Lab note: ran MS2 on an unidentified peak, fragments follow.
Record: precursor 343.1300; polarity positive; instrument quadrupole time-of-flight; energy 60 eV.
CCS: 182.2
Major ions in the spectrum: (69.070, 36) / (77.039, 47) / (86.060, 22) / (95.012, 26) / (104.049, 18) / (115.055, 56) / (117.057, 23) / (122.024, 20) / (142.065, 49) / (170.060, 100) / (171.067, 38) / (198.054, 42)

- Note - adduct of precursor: [M+H]+
- Based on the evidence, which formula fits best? C18H18N2O5
- Predicted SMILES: C1CN(C(=O)c2ccc(Oc3ccccc3)nc2)C(CC(=O)O)CO1
- Common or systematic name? 2-[4-(6-phenoxypyridine-3-carbonyl)morpholin-3-yl]acetic acid
